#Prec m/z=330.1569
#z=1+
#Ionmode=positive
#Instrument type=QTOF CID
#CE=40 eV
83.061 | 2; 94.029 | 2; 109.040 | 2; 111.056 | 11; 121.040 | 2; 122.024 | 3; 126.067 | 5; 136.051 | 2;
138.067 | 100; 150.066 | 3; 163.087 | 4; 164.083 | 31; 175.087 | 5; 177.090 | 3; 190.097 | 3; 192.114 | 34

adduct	[M+H]+
formula	C16H19N5O3
groups	amide, phenol, aniline nitrogen, pyridine, piperidine
smiles	Cn1ccnc(N2CCC(NC(=O)c3ncccc3O)CC2)c1=O
